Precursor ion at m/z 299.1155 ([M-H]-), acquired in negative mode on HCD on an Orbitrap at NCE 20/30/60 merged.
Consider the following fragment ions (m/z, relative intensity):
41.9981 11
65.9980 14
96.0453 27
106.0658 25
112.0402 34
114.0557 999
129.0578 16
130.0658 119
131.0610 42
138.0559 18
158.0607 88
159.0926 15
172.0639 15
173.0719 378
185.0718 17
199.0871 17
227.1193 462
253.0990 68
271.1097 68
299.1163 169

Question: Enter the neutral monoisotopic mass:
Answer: 300.1222
Question: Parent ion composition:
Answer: C15H15N4O3-
Question: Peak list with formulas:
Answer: 114.0557 C5H8NO2-, 112.0402 C5H6NO2-
Question: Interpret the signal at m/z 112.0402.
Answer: C5H6NO2-
Question: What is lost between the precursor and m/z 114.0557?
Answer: C10H7N3O
Question: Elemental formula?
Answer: C15H16N4O3
Question: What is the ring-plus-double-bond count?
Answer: 10
Question: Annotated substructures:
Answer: carboxylic acid, amide, benzene ring, pyrrolidine
Question: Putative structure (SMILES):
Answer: Cc1cccc(-n2cc(C(=O)N3CCC(C(=O)O)C3)nn2)c1
